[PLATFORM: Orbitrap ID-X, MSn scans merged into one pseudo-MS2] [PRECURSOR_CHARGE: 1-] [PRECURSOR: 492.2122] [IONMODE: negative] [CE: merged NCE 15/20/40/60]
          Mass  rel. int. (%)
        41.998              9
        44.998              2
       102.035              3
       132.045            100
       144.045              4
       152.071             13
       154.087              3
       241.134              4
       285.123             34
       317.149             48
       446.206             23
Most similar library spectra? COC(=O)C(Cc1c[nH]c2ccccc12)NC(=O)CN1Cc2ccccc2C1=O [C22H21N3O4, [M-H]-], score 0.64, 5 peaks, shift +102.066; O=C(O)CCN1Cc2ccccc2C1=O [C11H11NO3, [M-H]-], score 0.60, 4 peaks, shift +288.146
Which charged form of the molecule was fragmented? [M+HCOO]-
Q: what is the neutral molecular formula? C26H29N3O4
From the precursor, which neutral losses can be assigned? CH2O2 (formic acid from the adduct) to 446.206
Characteristic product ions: 41.998 = cyanate
Hydrogen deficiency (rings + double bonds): 14
Which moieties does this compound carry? ester; amide; lactam; methoxy; benzene ring; indole
Structure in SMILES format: COC(=O)C(Cc1c[nH]c2ccccc12)NC(=O)C(CC(C)C)N1Cc2ccccc2C1=O
Identify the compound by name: EiM08-03966
